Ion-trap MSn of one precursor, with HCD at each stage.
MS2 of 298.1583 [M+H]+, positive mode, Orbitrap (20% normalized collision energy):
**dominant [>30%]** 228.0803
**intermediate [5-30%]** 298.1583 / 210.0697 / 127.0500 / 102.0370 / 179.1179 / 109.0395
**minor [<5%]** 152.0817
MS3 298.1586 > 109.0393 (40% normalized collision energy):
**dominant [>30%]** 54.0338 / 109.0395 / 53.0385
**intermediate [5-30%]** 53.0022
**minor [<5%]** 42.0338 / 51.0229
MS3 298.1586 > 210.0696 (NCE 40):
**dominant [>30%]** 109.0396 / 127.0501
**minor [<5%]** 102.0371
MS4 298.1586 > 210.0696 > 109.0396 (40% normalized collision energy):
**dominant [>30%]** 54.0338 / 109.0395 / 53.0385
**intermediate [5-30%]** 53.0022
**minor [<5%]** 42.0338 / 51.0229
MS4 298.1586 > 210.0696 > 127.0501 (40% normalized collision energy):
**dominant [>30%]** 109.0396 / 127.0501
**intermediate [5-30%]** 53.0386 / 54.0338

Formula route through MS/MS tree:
C14H24N3O2S+ -(C9H19NOS)-> C5H5N2O+
C14H24N3O2S+ -(C5H12O)-> C9H12N3OS+ -(C4H7NS)-> C5H5N2O+
{"formula": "C14H23N3O2S", "smiles": "c1(C)cc(C(=O)N2CC[S+]([O-])CC2)n(C(CC)CC)n1", "name": "4-[3-methyl-1-(pentan-3-yl)-1H-pyrazole-5-carbonyl]-1lambda4-thiomorpholin-1-one"}
